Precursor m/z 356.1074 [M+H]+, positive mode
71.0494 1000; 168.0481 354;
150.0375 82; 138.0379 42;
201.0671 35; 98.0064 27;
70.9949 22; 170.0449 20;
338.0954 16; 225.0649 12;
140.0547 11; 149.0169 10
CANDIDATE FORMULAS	C12H22ClF4NO2S (+1.5 ppm), C14H16F2N5O2P (-2.4 ppm), C15H16ClF2N5O (-2.9 ppm), C18H17N3O3S (+3.0 ppm), C11H20ClFN5O3P (+7.0 ppm); 94 CHNOPSFCl formulas within 10 ppm
FORMULA	C18H17N3O3S
PRECURSOR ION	C18H18N3O3S+
FRAGMENTS	201.0671 C11H9N2O2+; 168.0481 C8H10NOS+; 150.0375 C8H8NS+; 138.0379 C7H8NS+; 71.0494 C4H7O+
GROUPS	benzene ring; thiazole; pyrimidine
NAME	2-(3-{[2-(oxolan-2-yl)-1,3-thiazol-4-yl]methoxy}phenoxy)pyrimidine
SMILES	c1cnc(Oc2cccc(OCc3csc(C4CCCO4)n3)c2)nc1
INSTRUMENT	Bruker timsTOF Pro 2
COLLISION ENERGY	40 eV
CCS	174.2
